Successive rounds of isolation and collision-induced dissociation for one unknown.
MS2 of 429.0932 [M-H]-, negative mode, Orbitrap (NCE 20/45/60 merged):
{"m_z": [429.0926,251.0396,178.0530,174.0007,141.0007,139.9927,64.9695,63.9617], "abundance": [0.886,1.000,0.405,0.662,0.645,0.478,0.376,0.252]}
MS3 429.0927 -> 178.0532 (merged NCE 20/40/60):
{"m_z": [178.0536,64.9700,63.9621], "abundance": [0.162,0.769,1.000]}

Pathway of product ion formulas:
C21H21N2O4S2- -(C15H9NOS)-> C6H12NO3S-
{"formula": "C21H22N2O4S2", "class": "Benzenesulfonamides", "smiles": "c1cc(NC(=O)c2ccc(S(=O)(=O)N(C)CC3CCCO3)cc2)cc2ccsc12"}
